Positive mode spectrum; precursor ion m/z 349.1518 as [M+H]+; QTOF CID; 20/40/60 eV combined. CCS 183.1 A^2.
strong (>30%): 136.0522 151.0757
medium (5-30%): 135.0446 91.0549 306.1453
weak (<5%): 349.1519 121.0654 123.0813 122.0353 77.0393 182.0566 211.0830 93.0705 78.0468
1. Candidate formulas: C15H25ClN2O5 (-1.9 ppm), C16H20N4O5 (+3.3 ppm), C16H29ClN2S2 (-4.4 ppm), C11H26FN2O7P (-4.7 ppm), C19H25ClN2S (+5.2 ppm); 66 CHNOPSFCl formulas within 10 ppm
2. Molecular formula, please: C16H20N4O5
3. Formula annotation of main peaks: 151.0757 C9H11O2+; 136.0522 C6H6N3O+; 135.0446 C8H7O2+; 91.0549 C7H7+
4. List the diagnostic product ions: 91.0549 = benzyl/tropylium, 77.0393 = phenyl
5. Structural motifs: ester, methoxy, urea, benzene ring, pyrazole
6. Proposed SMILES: COC(=O)Cn1ccc(NC(=O)NCc2cccc(OC)c2OC)n1
7. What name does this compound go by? methyl 2-[3-({[(2,3-dimethoxyphenyl)methyl]carbamoyl}amino)-1H-pyrazol-1-yl]acetate
